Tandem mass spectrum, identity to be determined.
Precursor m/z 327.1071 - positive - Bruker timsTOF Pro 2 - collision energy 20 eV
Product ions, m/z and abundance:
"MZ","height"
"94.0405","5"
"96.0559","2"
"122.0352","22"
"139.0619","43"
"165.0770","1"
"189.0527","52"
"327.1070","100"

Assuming [M+H]+, subtracting the adduct gives 327.1071 - 1.0073 = 326.0998 Da for the neutral.
formula_candidates=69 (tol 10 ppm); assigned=C14H13F3N4O2; error=+2.3 ppm; rdbe=9
Peak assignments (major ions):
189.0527 C9H8F3O+, loss of C5H6N4O
139.0619 C5H7N4O+, loss of C9H7F3O
122.0352 C5H4N3O+, loss of C9H10F3NO
94.0405 C4H4N3+, loss of C10H10F3NO2
Fragment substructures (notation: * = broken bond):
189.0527 *C(C)c1ccc(OC(F)(F)F)cc1
139.0619 *NC(=O)c1nccnc1N
122.0352 *C(=O)c1nccnc1N
94.0405 *c1nccnc1N
Correct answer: CC(NC(=O)c1nccnc1N)c1ccc(OC(F)(F)F)cc1 with formula C14H13F3N4O2
